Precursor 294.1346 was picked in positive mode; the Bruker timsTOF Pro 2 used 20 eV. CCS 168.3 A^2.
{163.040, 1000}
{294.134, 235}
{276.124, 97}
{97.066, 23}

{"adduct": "[M+H]+", "neutral_mass": "293.1263", "candidate_formulas": "C8H16F5N5O (-0.6 ppm), C8H19N7O3S (+1.1 ppm), C16H15N5O (-1.1 ppm), C15H19NO5 (+3.4 ppm), C13H21F2NO2S (+4.2 ppm); 23 CHNOPSFCl formulas within 10 ppm", "formula": "C15H19NO5", "smiles": "Cc1c(C(=O)O)cccc1C(=O)NCC1(CO)CCOC1"}
